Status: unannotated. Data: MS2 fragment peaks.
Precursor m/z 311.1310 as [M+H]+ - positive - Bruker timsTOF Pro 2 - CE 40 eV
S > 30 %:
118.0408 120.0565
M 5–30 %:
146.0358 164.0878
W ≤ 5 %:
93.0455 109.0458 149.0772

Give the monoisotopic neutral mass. 310.1230. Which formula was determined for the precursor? C17H16FN4O+. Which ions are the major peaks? 164.0878 C10H11FN+, 149.0772 C10H10F+, 146.0358 C7H4N3O+. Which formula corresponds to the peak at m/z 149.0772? C10H10F+. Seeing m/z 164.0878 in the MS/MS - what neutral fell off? C7H5N3O. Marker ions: 109.0458 = fluorobenzyl. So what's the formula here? C17H15FN4O. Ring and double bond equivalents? 12. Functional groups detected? amide, benzene ring, pyrrolidine, imidazole, aryl fluoride. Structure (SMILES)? O=C(c1nccn2ccnc12)N1CCC(c2ccccc2F)C1.
